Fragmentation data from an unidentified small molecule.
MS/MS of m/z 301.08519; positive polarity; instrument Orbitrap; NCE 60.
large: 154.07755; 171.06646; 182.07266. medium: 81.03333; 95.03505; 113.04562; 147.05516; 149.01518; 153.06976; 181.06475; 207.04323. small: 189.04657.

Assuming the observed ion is [M+H]+, M is 301.08519 - 1.0073 = 300.0779 Da.
formula_candidates=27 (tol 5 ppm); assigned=C15H13ClN4O; error=+0.4 ppm; rdbe=11
Interpretation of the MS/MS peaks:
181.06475 C13H9O+, loss of C2H5ClN4
171.06646 C9H7N4+, loss of C6H7ClO
154.07755 C12H10+, loss of C3H4ClN4O
153.06976 C12H9+, loss of C3H5ClN4O
149.01518 C9H6Cl+, loss of C6H8N4O
Record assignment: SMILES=Clc1ccccc1C1CC(c2ccco2)n2ncnc2N1; formula=C15H13ClN4O
